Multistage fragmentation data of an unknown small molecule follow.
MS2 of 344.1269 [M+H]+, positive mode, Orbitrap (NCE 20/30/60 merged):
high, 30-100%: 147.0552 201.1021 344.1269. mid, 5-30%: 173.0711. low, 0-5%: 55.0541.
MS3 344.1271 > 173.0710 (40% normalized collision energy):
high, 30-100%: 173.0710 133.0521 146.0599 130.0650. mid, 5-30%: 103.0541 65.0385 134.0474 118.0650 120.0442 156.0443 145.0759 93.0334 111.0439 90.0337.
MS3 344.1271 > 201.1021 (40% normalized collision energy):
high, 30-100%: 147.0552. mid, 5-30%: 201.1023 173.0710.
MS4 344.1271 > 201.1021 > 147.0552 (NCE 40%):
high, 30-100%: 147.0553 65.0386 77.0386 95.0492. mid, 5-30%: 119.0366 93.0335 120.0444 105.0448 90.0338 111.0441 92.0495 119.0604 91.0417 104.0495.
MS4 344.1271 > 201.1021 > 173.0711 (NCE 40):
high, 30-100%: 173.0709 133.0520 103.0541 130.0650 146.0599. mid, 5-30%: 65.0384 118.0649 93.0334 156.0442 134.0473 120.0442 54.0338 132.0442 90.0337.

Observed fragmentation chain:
C17H19ClN5O+ -(C7H10ClN3)-> C10H9N2O+
C17H19ClN5O+ -(C5H6ClN3)-> C12H13N2O+ -(C4H6)-> C8H7N2O+
C17H19ClN5O+ -(C5H6ClN3)-> C12H13N2O+ -(C2H4)-> C10H9N2O+
1. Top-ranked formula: C17H18ClN5O
2. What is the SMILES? CN(c1ncc(Cl)cn1)C1CCN(c2nc3ccccc3o2)CC1
